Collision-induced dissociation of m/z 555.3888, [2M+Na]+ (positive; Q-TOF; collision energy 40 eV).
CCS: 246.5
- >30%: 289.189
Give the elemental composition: C15H26N2O2. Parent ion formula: C30H52N4NaO4+.
